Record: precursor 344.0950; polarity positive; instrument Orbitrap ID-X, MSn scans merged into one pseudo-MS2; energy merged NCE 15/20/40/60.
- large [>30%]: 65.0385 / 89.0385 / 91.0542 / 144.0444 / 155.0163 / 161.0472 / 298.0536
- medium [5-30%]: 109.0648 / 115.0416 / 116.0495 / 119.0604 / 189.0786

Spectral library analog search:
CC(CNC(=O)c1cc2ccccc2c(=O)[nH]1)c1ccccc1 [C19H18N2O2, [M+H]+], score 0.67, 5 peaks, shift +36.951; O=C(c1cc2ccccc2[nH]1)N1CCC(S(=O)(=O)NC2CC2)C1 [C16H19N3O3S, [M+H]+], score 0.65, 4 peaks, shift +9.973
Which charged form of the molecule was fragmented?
[M+H]+
Empirical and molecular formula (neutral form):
C18H17NO4S
Peak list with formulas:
161.0472 C9H7NO2+, 155.0163 C7H7O2S+, 144.0444 C9H6NO+, 91.0542 C7H7+, 89.0385 C7H5+
Likely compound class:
Organoheterocyclic compounds > Indoles and derivatives > Indolecarboxylic acids and derivatives
Which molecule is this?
NOD-IN-1
Assigned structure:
CCOC(=O)c1cc2ccccc2n1S(=O)(=O)c1ccc(C)cc1
